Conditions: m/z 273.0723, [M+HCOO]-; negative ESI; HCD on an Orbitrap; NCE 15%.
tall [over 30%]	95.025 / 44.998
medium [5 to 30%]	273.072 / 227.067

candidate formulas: C9H12N2O5 (-2.3 ppm), C5H8F4N6 (-2.5 ppm), C10H13FN2OS (+3.7 ppm), C15H10F2 (-4.2 ppm), C9H18ClFOS (-4.4 ppm); 8 CHNOPSFCl formulas within 5 ppm
formula: C9H12N2O5
fragments: 227.067 C9H11N2O5-; 95.025 C4H3N2O-
smiles: C1(CO)OC(n2cccnc2=O)C(O)C1O
name: Zebularine
